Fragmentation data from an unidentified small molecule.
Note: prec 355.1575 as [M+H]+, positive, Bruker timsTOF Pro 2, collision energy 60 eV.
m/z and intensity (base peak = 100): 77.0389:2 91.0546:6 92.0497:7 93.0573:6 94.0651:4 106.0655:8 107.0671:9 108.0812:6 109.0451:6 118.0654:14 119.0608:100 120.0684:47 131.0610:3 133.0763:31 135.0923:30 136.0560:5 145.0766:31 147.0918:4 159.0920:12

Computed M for [M+H]+: 355.1575 - 1.0073 = 354.1502
Within 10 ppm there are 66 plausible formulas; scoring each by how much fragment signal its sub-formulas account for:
C16H20F2N4O3 -0.3 ppm, 100%
C12H19FN10S +0.9 ppm, 97%
C10H21F2N8O2P +2.6 ppm, 99%
C19H19FN4O2 +2.9 ppm, 97%
C11H18N10O4 -2.9 ppm, 97%
The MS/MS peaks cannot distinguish C19H19FN4O2 from C16H20F2N4O3. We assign C19H19FN4O2 (+2.9 ppm error, RDBE 12).
How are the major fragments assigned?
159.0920 C10H11N2+, loss of C9H9FN2O2
133.0763 C8H9N2+, loss of C11H11FN2O2
120.0684 C7H8N2+, loss of C12H12FN2O2
119.0608 C7H7N2+, loss of C12H13FN2O2
118.0654 C8H8N+, loss of C11H12FN3O2
108.0812 C7H10N+, loss of C12H10FN3O2
106.0655 C7H8N+, loss of C12H12FN3O2
92.0497 C6H6N+, loss of C13H14FN3O2
91.0546 C7H7+, loss of C12H13FN4O2
The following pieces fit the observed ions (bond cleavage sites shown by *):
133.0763 *CNc1ccccc1N(*)C
120.0684 *Nc1ccccc1N(*)C
119.0608 *Nc1ccccc1N(*)C
92.0497 *Nc1ccccc1*
Which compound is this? N-[2-({[3-(4-fluoro-3-methylphenyl)-1,2,4-oxadiazol-5-yl]methyl}amino)phenyl]-N-methylacetamide, C19H19FN4O2, SMILES CC(=O)N(C)c1ccccc1NCc1nc(-c2ccc(F)c(C)c2)no1.
